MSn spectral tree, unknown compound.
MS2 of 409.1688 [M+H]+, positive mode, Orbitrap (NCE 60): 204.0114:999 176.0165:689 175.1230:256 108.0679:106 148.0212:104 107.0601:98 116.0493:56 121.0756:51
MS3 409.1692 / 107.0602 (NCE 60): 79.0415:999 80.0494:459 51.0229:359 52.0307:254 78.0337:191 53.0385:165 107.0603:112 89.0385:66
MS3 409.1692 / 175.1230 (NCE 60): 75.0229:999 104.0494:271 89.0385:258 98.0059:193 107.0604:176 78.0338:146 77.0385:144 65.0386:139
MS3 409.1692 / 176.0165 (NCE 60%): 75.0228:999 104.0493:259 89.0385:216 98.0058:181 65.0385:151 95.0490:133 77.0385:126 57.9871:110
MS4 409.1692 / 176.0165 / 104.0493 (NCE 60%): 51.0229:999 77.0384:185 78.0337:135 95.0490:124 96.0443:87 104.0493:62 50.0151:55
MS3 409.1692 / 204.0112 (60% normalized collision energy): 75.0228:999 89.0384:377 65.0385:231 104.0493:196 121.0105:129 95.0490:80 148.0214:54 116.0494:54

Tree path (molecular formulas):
C22H25N4O2S+, minus C16H18N2O2S gives C6H7N2+
C22H25N4O2S+, minus C11H10N2O2S gives C11H15N2+
C22H25N4O2S+, minus C13H19N3O gives C9H6NOS+, minus C2OS gives C7H6N+
C22H25N4O2S+, minus C12H19N3 gives C10H6NO2S+
{"formula": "C22H24N4O2S", "smiles": "CN(CC1CCN(c2ccncc2)CC1)C(=O)c1cccc(Oc2nccs2)c1"}
